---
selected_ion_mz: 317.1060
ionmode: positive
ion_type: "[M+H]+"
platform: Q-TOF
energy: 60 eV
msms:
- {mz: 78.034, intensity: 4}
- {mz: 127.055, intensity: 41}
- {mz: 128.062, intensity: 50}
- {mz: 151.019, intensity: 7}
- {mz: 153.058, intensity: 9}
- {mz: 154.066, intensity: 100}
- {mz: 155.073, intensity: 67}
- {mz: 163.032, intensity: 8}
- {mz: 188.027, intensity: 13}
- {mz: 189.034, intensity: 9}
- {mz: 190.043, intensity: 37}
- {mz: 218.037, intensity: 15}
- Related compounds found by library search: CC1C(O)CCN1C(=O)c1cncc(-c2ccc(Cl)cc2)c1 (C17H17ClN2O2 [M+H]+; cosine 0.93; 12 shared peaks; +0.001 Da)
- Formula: C17H17ClN2O2
- Give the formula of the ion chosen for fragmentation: C17H18ClN2O2+
- Structure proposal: CC1CN(C(=O)c2cncc(-c3ccc(Cl)cc3)c2)CCO1
